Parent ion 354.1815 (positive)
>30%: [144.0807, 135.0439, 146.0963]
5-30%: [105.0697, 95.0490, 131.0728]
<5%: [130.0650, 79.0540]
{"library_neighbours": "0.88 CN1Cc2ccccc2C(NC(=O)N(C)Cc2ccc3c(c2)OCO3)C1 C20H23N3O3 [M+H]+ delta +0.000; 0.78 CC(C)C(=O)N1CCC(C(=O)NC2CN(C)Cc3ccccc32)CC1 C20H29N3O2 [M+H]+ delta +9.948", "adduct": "[M+H]+", "neutral_mass": "353.1739", "formula": "C20H23N3O3", "diagnostic_ions": "135.0439 = methylenedioxybenzyl or methoxybenzoyl", "rdbe": "11", "smiles": "COc1ccccc1C(=O)NCC(=O)NC1CN(C)Cc2ccccc21", "instrument": "Orbitrap ID-X", "collision_energy": "60% (normalized)"}
